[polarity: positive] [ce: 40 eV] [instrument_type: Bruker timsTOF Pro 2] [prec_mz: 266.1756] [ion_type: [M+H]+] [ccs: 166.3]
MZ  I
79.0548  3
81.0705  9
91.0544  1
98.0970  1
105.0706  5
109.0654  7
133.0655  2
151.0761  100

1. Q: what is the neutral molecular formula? C15H23NO3
2. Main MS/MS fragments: 151.0761 C9H11O2+; 109.0654 C7H9O+; 81.0705 C6H9+
3. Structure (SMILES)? Cc1oc(C(C)C)cc1C(=O)N(C)CC1(O)CCC1
4. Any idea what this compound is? N-[(1-hydroxycyclobutyl)methyl]-N,2-dimethyl-5-(propan-2-yl)furan-3-carboxamide
